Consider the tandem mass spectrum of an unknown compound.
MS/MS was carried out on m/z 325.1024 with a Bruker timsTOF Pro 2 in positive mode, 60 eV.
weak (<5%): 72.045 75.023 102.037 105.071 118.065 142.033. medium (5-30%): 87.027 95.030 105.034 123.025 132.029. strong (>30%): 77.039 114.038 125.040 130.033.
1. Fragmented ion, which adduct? [M+H]+
2. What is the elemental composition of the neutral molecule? C15H17FN2O3S
3. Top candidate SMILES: Cc1sc(=O)n(CCC(=O)NCc2ccc(O)c(F)c2)c1C
